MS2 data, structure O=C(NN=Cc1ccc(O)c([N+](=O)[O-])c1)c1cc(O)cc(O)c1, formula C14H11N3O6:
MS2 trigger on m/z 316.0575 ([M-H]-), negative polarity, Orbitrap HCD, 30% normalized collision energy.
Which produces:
LARGE, > 30 %: 163.0144 [C7H3N2O3-], 316.0559 [C14H10N3O6-], 165.0301 [C7H5N2O3-]
MEDIUM, 5–30 %: 133.0164 [C7H3NO2-], 138.0192 [C6H4NO3-], 41.9981 [CNO-]
